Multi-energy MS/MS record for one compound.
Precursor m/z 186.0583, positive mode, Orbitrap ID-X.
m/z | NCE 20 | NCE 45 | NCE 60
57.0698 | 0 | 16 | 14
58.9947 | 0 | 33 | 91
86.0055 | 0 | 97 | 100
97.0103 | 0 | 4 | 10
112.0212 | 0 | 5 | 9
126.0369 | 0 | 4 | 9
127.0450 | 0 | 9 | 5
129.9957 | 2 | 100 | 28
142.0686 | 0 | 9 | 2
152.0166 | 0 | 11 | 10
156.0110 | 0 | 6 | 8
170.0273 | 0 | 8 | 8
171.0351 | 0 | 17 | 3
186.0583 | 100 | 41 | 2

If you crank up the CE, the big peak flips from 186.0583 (C8H12NO2S+) to 86.0055 (C3H4NS+).
Name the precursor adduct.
[M+H]+
Fragment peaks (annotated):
171.0351 C7H9NO2S+, 152.0166 C7H6NOS+, 129.9957 C4H4NO2S+, 86.0055 C3H4NS+, 57.0698 C4H9+
Which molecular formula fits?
C8H11NO2S
Structure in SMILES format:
CC(C)(C)c1ncsc1C(=O)O
